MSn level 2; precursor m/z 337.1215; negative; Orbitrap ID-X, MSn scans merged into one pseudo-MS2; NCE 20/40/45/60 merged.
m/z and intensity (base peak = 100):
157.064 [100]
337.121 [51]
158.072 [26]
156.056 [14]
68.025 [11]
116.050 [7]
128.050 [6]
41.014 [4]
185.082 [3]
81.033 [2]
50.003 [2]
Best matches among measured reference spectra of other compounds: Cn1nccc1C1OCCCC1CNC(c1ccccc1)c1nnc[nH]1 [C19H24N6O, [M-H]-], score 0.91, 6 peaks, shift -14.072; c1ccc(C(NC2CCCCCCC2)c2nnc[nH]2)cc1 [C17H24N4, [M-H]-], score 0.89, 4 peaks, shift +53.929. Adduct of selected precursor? [M-H]-. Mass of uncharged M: 338.1298. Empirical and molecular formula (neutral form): C19H19ClN4. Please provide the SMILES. c1cccc(C(NCC2(c3cccc(Cl)c3)CC2)c2ncn[nH]2)c1.
